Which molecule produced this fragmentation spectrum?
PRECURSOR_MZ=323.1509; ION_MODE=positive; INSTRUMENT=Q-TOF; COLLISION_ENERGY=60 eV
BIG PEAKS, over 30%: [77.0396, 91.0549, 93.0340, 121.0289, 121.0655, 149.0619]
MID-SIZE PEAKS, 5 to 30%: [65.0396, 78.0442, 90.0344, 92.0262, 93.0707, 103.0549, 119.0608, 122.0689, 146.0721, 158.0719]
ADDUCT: [M+H]+
NEUTRAL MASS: 322.1430
PRECURSOR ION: C18H19N4O2+
FORMULA: C18H18N4O2
RDBE: 12
GROUPS: amide; benzene ring
SMILES: CCOc1cccc(C(=O)Nc2cccc(-c3ncn(C)n3)c2)c1
NAME: 3-ethoxy-N-[3-(1-methyl-1H-1,2,4-triazol-3-yl)phenyl]benzamide
